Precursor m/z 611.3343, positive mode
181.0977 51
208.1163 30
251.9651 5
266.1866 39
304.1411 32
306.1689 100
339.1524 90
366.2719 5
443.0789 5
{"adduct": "[2M+H]+", "neutral_mass": "305.1627", "formula": "C17H23NO4", "precursor_ion": "C34H47N2O8+", "instrument": "Bruker timsTOF Pro 2", "collision_energy": "40 eV", "ccs": "243.4"}
